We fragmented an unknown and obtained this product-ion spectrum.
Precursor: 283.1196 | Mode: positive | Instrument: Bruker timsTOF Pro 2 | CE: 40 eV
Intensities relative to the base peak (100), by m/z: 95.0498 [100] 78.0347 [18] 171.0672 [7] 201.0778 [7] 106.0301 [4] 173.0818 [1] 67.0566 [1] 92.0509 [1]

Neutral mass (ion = [M+H]+): 283.1196 - 1.0073 = 282.1123 Da.
25 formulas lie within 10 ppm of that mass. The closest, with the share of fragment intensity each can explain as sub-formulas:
C12H15FN4O3 -1.8 ppm, 99%
C15H14N4O2 +2.3 ppm, 99%
C13H19N2O3P -3.6 ppm, 99%
C14H19ClN2O2 -4.2 ppm, 99%
Tie-break: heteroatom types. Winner C15H14N4O2 (+2.3 ppm, RDBE 11); runner-up C12H15FN4O3 needs more element kinds.
How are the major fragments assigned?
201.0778 C10H9N4O+, loss of C5H6O
171.0672 C9H7N4+, loss of C6H8O2
106.0301 C6H4NO+, loss of C9H11N3O
95.0498 C6H7O+, loss of C9H8N4O
78.0347 C5H4N+, loss of C10H11N3O2
Proposed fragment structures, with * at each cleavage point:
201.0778 *Cn1nccc1NC(=O)c1ccccn1
106.0301 *C(=O)c1ccccn1
95.0498 *Cc1ccc(C)o1
78.0347 *c1ccccn1
The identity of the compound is c1(C(=O)Nc2ccnn2Cc2ccc(C)o2)ccccn1, formula C15H14N4O2.
Isomers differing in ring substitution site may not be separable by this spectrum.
